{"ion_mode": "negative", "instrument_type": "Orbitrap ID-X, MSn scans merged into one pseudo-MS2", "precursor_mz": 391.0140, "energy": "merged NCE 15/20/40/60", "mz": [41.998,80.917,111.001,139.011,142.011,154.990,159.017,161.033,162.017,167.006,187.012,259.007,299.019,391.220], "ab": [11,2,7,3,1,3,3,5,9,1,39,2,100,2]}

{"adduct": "[M-H]-", "neutral_mass": "392.0209", "precursor_ion": "C15H11ClF3N2O3S-", "fragments": "111.001 C6H4Cl-; 41.998 CNO-", "diagnostic_ions": "41.998 = cyanate", "formula": "C15H12ClF3N2O3S", "rdbe": "9", "class": "Benzoic acids and derivatives", "groups": "amide, sulfone, benzene ring, pyridine, trifluoromethyl, aryl chloride", "smiles": "O=C(NCCS(=O)(=O)c1ccc(C(F)(F)F)cn1)c1ccc(Cl)cc1"}
